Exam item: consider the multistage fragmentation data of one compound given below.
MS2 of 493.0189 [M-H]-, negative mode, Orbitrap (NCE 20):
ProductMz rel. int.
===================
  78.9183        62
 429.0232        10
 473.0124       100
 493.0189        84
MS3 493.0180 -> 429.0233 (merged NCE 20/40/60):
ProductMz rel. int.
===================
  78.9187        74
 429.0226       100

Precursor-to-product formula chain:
C24H15BrFN2O4- -(CHFO2)-> C23H14BrN2O2-
{"formula": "C24H16BrFN2O4", "smiles": "O=C(O)Cc1ccc2oc(-c3ccc(NC(=O)C=Cc4ccc(Br)cc4)c(F)c3)nc2c1"}
